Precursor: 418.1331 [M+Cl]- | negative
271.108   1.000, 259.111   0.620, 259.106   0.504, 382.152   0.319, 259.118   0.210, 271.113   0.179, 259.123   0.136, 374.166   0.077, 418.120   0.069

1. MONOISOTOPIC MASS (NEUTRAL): 383.1645
2. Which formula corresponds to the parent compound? C21H22FN3O3
3. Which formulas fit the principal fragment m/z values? 271.108 C15H15N2O3-
4. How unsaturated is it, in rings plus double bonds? 12
5. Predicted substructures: amide, lactam, benzene ring, aryl fluoride
6. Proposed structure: Cc1cccc(NC(=O)CNC(=O)C2CC(=O)N(c3ccccc3F)C2)c1C
7. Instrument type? Bruker timsTOF Pro 2
8. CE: 20 eV
9. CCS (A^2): 203.9
